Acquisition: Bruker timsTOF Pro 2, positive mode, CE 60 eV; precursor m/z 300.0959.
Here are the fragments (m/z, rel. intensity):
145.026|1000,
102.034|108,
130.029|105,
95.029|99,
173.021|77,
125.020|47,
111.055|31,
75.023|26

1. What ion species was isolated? [M+H]+
2. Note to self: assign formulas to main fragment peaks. 173.021 C8H4F3O+, 145.026 C7H4F3+, 130.029 C8H4NO+, 125.020 C7H3F2+, 102.034 C7H4N+
3. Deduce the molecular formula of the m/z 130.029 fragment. C8H4NO+
4. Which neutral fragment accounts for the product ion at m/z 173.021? C5H9N3O
5. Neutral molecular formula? C13H12F3N3O2
6. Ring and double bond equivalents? 8
7. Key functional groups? amide, benzene ring, trifluoromethyl
8. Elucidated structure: C(CNC(=O)c1ccccc1C(F)(F)F)c1nc(C)no1
9. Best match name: N-[2-(3-methyl-1,2,4-oxadiazol-5-yl)ethyl]-2-(trifluoromethyl)benzamide
